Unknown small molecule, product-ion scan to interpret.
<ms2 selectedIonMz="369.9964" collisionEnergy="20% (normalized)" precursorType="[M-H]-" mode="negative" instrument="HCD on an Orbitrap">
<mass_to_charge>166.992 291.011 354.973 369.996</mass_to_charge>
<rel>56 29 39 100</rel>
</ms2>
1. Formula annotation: C13H7F6NO3S
2. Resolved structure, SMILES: COc1ccc(NS(=O)(=O)c2c(F)c(F)c(F)c(F)c2F)cc1F
3. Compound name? Batabulin
